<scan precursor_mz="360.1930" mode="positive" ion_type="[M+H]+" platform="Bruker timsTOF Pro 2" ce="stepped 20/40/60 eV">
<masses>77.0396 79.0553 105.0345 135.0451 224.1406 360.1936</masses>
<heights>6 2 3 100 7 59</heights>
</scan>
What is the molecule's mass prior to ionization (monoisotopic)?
359.1845
Top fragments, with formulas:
224.1406 C11H18N3O2+; 135.0451 C8H7O2+; 105.0345 C7H5O+; 77.0396 C6H5+
Determine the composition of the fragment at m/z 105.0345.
C7H5O+
Precursor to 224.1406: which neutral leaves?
C8H8O2
Marker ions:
135.0451 = methylenedioxybenzyl or methoxybenzoyl; 77.0396 = phenyl
Which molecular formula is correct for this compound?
C19H25N3O4
Anyone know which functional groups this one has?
alcohol, tertiary amine, benzene ring, piperidine, imidazole
Enter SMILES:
c1[nH]cnc1C1CCN(CC(O)COCc2ccc3c(c2)OCO3)CC1
